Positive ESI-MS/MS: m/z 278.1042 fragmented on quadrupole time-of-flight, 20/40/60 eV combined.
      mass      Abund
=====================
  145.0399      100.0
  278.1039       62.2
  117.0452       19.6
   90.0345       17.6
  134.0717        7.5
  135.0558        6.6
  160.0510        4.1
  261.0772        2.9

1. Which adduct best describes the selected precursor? [M+H]+
2. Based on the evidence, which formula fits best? C15H11N5O
3. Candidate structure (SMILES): O=C(Nc1ccc2c[nH]nc2c1)c1cnn2ccccc12
